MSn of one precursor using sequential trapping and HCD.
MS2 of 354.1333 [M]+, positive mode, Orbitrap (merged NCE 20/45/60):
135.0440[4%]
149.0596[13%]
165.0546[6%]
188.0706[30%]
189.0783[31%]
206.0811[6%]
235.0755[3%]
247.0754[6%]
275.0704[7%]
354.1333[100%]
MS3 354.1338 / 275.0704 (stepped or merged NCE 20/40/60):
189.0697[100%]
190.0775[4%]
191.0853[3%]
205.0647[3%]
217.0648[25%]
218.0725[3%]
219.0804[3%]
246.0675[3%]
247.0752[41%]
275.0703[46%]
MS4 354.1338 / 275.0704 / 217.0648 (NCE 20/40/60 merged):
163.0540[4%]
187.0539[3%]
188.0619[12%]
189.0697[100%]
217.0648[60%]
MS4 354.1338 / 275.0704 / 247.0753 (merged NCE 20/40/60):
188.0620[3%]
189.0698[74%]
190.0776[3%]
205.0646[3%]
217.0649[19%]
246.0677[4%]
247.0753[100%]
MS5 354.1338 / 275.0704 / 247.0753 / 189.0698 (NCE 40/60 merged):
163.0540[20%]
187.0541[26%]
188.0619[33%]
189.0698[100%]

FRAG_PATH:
C20H20NO5+, minus C2H9NO2 gives C18H11O3+, minus C2H2O2 gives C16H9O+
C20H20NO5+, minus C2H9NO2 gives C18H11O3+, minus CO gives C17H11O2+, minus C2H2O2 gives C15H9+
{"formula": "C20H20NO5+", "class": "Alkaloids and derivatives > Protoberberine alkaloids and derivatives", "name": "Hydroprotopine", "smiles": "C[N+]12CCc3cc4c(cc3C1(O)Cc1ccc3c(c1C2)OCO3)OCO4"}
